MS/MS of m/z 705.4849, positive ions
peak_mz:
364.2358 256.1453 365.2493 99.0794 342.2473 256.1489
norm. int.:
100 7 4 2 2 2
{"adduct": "[2M+Na]+", "formula": "C21H31N3O", "precursor_ion": "C42H62N6NaO2+", "fragments": "364.2358 C21H31N3NaO+; 256.1453 C15H18N3O+", "name": "N-(1,1-dicyclopropylethyl)-4-(4-ethylpiperazin-1-yl)benzamide", "smiles": "CCN1CCN(c2ccc(C(=O)NC(C)(C3CC3)C3CC3)cc2)CC1", "instrument": "Bruker timsTOF Pro 2", "collision_energy": "stepped 20/40/60 eV"}
